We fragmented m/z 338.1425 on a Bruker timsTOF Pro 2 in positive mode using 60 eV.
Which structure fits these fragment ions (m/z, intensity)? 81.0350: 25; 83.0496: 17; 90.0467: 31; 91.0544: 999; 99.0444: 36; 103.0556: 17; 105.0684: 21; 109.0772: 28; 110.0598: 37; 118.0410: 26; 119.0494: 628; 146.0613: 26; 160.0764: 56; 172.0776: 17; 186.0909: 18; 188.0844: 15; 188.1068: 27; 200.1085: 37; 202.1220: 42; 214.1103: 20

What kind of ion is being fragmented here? [M+H]+
Neutral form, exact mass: 337.1348
Which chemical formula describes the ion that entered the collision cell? C17H24NO4S+
Exercise: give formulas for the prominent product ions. 202.1220 C13H16NO+; 200.1085 C13H14NO+; 160.0764 C10H10NO+; 119.0494 C8H7O+; 99.0444 C5H7O2+; 91.0544 C7H7+; 90.0467 C7H6+
Looking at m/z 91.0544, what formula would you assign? C7H7+
Single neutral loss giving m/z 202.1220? C4H8O3S
What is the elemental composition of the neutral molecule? C17H23NO4S
Compute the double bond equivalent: 7
Key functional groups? ester; amide; benzene ring; piperidine
Output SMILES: C1CN(C(=O)c2ccccc2C)CCC1(C(=O)OCC)S(C)=O
